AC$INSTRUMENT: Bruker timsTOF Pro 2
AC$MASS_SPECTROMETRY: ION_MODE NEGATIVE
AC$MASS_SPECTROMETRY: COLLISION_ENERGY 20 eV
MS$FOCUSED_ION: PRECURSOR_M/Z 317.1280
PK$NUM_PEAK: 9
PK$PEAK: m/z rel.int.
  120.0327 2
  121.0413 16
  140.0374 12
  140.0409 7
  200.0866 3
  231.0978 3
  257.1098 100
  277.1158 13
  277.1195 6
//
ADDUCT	[M-H]-
FORMULA	C15H18F4N2O
FRAGMENTS	277.1158 C15H15F2N2O-; 257.1098 C15H14FN2O-; 140.0409 C6H5FN2O-
SMILES	Cc1cc(F)ccc1CCNC(=O)C1CNCC1C(F)(F)F
